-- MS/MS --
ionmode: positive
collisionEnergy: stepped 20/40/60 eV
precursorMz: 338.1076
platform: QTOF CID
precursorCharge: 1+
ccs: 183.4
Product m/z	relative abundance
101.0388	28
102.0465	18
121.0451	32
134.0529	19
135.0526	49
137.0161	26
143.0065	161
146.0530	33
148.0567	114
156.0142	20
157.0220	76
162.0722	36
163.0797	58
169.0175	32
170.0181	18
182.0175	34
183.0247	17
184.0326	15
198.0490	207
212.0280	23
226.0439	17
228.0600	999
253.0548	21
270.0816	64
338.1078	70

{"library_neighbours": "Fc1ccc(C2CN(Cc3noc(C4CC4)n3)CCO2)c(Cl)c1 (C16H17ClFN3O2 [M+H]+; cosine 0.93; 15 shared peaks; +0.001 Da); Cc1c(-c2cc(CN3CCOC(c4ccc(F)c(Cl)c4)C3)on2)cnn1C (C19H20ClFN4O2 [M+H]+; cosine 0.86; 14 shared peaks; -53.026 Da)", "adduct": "[M+H]+", "formula": "C16H17ClFN3O2", "fragments": "270.0816 C12H14ClFN3O+; 228.0600 C11H12ClFNO+; 198.0490 C10H10ClFN+; 163.0797 C10H10FN+; 162.0722 C10H9FN+; 157.0220 C8H7ClF+; 148.0567 C9H7FN+; 143.0065 C7H5ClF+", "rdbe": "9", "smiles": "c1c(C2CN(Cc3noc(C4CC4)n3)CCO2)ccc(F)c1Cl", "name": "2-(3-chloro-4-fluorophenyl)-4-[(5-cyclopropyl-1,2,4-oxadiazol-3-yl)methyl]morpholine"}
